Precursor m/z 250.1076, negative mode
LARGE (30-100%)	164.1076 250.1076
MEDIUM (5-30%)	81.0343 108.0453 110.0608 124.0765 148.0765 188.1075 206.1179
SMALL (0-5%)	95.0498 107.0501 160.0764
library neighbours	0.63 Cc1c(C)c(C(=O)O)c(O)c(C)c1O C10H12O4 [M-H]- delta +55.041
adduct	[M-H]-
neutral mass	251.1158
formula	C13H17NO4
fragments	206.1179 C12H16NO2-, 164.1076 C10H14NO-, 110.0608 C6H8NO-
smiles	Cc1cc(C)c(C(=O)N2CCCCC2C(=O)O)o1
instrument	Orbitrap ID-X, MSn scans merged into one pseudo-MS2
collision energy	NCE 20/30/40/60 merged
